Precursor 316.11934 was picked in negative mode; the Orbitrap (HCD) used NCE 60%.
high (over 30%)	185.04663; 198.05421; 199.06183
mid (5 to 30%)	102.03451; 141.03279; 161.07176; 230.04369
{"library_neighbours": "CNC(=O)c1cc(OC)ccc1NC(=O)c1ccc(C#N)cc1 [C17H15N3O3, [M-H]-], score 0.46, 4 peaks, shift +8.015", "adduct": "[M-H]-", "candidate_formulas": "C9H21ClFN5O4 (0.0 ppm), C18H15N5O (-3.3 ppm), C12H20ClN5O3 (+3.6 ppm); 20 CHNOPSFCl formulas within 5 ppm", "formula": "C18H15N5O", "precursor_ion": "C18H14N5O-", "groups": "lactam; tertiary amine; benzene ring; pyrimidine", "smiles": "O=C1NNc2nc(CN3Cc4ccccc4C3)nc3cccc1c23"}
